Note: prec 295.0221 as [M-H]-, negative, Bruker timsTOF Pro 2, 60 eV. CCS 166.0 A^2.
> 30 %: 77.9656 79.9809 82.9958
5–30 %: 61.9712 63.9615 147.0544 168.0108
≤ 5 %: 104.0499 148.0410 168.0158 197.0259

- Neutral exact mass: 296.0289
- Any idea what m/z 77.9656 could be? NO2S-
- Provide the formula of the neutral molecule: C12H12N2O3S2
- Common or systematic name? N-(4-methyl-3-sulfamoylphenyl)thiophene-3-carboxamide
- Enter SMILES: Cc1ccc(NC(=O)c2ccsc2)cc1S(N)(=O)=O
